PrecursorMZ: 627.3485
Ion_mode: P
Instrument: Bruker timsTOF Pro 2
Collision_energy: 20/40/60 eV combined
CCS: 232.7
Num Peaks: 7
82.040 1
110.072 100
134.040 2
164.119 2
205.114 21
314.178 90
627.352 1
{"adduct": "[2M+H]+", "neutral_mass": "313.1703", "formula": "C17H20FN5", "smiles": "CC(C)C(NCc1cc(C#N)ccc1F)c1nnc2n1CCC2", "name": "4-fluoro-3-{[(2-methyl-1-{5H,6H,7H-pyrrolo[2,1-c][1,2,4]triazol-3-yl}propyl)amino]methyl}benzonitrile"}
